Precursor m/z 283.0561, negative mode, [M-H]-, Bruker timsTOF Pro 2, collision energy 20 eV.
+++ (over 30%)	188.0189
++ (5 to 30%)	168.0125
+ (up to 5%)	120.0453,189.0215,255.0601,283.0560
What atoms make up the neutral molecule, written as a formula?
C12H13FN2O3S
MS2 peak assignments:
255.0601 C11H12FN2O2S-, 188.0189 C7H7FNO2S-, 168.0125 C7H6NO2S-
Which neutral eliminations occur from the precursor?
CO (carbon monoxide) to 255.0601
Report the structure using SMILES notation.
Cc1cccc(F)c1S(=O)(=O)NCCc1cnoc1
So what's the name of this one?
2-fluoro-6-methyl-N-[2-(1,2-oxazol-4-yl)ethyl]benzene-1-sulfonamide
